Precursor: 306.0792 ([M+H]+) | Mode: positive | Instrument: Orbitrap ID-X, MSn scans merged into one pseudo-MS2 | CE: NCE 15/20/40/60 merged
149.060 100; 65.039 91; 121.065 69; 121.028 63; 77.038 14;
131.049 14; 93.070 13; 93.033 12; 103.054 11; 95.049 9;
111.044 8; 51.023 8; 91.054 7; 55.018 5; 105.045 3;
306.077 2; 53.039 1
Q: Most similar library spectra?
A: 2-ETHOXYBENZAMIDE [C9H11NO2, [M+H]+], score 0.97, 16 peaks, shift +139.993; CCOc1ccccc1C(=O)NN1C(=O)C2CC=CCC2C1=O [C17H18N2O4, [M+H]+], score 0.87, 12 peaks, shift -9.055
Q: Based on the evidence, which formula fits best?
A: C15H15NO4S
Q: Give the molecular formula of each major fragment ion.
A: 149.060 C9H9O2+, 121.065 C8H9O+, 121.028 C7H5O2+, 77.038 C6H5+, 65.039 C5H5+
Q: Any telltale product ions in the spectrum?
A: 77.038 = phenyl
Q: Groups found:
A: ester, amide, methoxy, benzene ring, thiophene
Q: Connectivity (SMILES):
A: CCOc1ccccc1C(=O)Nc1ccsc1C(=O)OC
